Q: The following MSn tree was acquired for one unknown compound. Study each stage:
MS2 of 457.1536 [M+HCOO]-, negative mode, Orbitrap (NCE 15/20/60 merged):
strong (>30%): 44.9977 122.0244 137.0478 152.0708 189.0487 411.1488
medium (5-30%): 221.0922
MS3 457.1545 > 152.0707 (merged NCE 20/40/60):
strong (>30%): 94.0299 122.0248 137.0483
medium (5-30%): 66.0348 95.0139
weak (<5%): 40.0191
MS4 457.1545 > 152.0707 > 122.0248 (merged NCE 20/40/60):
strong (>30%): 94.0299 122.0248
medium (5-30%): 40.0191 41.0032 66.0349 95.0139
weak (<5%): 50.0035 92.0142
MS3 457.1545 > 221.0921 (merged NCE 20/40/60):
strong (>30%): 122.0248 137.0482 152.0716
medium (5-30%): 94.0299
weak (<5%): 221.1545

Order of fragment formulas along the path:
C22H25N4O5S- -(C14H15N3O3S)-> C8H10NO2- -(C2H6)-> C6H4NO2-
C22H25N4O5S- -(C11H12N2O2S)-> C11H13N2O3-
1. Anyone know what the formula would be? C21H24N4O3S
2. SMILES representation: C1(c2cc(-c3ccsc3)nn2CCNC(=O)Nc2cccc(OC)c2OC)CC1
